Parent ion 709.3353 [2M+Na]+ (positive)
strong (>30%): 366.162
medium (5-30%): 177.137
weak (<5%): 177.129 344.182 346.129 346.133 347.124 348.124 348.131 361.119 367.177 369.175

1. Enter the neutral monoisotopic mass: 343.1718
2. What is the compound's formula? C19H25N3OS
3. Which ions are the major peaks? 366.162 C19H25N3NaOS+, 177.137 C9H18N2Na+
4. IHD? 9
5. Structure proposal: O=C(NCc1csc2ccccc12)N1CCCC(N2CCCC2)C1
6. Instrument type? Bruker timsTOF Pro 2
7. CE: stepped 20/40/60 eV
8. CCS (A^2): 253.7
